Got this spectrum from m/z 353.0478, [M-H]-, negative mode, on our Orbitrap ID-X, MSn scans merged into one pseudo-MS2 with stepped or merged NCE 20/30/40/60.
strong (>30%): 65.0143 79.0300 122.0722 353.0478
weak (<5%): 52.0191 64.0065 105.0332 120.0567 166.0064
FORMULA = C14H15ClN4O3S
RDBE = 9
GROUPS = amide; sulfonamide; benzene ring; pyrazole; aryl chloride
SMILES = Cc1ccc(Cl)cc1NC(=O)c1cc2n(n1)CCN(C)S2(=O)=O
